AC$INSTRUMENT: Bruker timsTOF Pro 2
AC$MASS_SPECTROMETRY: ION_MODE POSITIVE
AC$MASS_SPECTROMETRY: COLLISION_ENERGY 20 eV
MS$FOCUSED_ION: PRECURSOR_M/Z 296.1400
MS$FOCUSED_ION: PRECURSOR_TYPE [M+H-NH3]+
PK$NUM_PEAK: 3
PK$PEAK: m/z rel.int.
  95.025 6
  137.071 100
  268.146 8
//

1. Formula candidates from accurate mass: C14H21FN4O3 (-1.6 ppm), C8H22FN8O2P (+1.7 ppm), C17H20N4O2 (+2.1 ppm), C9H25ClN8S (-6.0 ppm), C11H25ClN4O4 (+9.1 ppm); 32 CHNOPSFCl formulas within 10 ppm
2. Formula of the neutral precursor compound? C17H20N4O2
3. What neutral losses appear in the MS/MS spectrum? CO (carbon monoxide) to 268.146
4. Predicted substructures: amide, benzene ring, pyrazole
5. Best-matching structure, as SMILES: CC(C)n1cc(C(=O)N2Cc3ccccc3CC2C(N)=O)cn1
